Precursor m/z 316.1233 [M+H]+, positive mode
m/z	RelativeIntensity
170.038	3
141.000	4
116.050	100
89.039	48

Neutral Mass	315.1154
Formula	C15H17N5OS
Smiles	CCCc1nsc(NC(=O)N(C)Cc2ccc(C#N)cc2)n1
Instrument	Bruker timsTOF Pro 2
Collision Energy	60 eV
Ccs	180.1
